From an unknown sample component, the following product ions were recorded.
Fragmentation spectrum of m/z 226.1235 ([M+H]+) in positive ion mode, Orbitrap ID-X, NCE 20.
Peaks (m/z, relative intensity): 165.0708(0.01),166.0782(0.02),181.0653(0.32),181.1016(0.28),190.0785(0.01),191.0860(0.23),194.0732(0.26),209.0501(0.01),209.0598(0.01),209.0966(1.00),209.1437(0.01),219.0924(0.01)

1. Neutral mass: 225.1154
2. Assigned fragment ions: 209.0966 C15H13O+, 181.1016 C14H13+, 181.0653 C13H9O+
3. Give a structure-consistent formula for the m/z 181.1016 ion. C14H13+
4. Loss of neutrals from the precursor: H3N (ammonia) to 209.0966
5. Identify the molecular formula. C15H15NO
6. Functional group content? phenol, primary amine, benzene ring
7. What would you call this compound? OG-L002
8. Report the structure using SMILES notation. NC1CC1c1ccc(-c2cccc(O)c2)cc1
